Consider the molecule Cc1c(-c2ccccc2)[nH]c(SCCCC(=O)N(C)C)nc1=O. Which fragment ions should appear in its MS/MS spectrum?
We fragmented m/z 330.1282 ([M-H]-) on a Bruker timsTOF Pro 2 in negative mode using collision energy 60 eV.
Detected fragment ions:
strong (>30%): 183.0578 208.0644 215.0295 217.0438 223.0881
medium (5-30%): 140.0530 145.0129 164.0506 185.0746 193.0830 195.0935 225.1023
weak (<5%): 183.0229
CCS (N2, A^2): 184.0
